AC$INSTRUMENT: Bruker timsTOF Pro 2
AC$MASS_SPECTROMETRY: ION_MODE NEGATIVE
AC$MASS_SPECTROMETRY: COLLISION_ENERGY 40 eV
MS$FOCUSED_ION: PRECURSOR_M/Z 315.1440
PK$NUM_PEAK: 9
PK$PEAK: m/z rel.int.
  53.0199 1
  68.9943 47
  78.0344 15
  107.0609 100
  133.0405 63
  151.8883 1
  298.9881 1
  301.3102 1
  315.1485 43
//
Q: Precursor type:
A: [M-H]-
Q: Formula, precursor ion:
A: C14H18F3N4O-
Q: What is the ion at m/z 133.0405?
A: C7H5N2O-
Q: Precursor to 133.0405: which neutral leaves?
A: C7H13F3N2
Q: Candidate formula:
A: C14H19F3N4O
Q: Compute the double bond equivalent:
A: 6
Q: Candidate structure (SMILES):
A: Cc1cc(NC(=O)N2CCCN(CC(F)(F)F)CC2)ccn1
Q: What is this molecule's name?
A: N-(2-methylpyridin-4-yl)-4-(2,2,2-trifluoroethyl)-1,4-diazepane-1-carboxamide
